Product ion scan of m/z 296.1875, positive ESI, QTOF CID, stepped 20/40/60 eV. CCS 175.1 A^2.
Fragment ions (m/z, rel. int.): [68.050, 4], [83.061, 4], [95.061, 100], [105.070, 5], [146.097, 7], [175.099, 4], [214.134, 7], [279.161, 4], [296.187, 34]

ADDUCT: [M+H]+
FORMULA: C17H21N5
SMILES: Cc1ccc(C)c(-n2ncc(NCc3cn(C)cn3)c2C)c1
NAME: 1-(2,5-dimethylphenyl)-5-methyl-N-[(1-methyl-1H-imidazol-4-yl)methyl]-1H-pyrazol-4-amine
